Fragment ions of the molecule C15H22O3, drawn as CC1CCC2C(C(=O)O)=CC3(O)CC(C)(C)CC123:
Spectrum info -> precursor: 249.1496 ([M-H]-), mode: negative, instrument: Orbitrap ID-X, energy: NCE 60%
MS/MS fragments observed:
BEGIN PEAKS
- 111.0817; 4%
- 121.0659; 7%
- 159.1178; 30%
- 171.1180; 4%
- 187.1489; 100%
- 189.1281; 17%
- 205.1592; 24%
END PEAKS
